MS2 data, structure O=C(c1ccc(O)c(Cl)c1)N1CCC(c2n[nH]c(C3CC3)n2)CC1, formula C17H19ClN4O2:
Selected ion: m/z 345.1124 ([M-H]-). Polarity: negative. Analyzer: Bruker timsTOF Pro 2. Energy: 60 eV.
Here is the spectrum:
(191.1296 1000) C10H15N4-, (134.0718 392) C7H8N3-, (189.1143 287) C10H13N4-, (147.0798 160), (160.0874 90) C9H10N3-, (121.0642 66), (161.0837 47) C8H9N4-, (148.0873 38) C8H10N3-, (135.0798 34)
